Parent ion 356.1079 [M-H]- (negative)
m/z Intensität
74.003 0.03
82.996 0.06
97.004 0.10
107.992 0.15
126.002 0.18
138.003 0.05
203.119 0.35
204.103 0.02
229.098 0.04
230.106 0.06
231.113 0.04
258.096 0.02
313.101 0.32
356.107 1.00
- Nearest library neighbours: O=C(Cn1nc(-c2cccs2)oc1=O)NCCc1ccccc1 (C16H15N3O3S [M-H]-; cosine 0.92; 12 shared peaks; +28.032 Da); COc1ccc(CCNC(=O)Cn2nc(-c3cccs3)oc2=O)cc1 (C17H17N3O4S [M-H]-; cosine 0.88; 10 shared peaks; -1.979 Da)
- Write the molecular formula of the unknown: C18H19N3O3S
- Assign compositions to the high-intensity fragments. 97.004 C3HN2O2-, 82.996 C4H3S-
- Rings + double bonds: 11
- Candidate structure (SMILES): CCCC(NC(=O)Cn1nc(-c2cccs2)oc1=O)c1ccccc1
- Instrument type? Bruker timsTOF Pro 2
- Which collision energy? 20/40/60 eV combined
- Collision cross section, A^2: 191.2
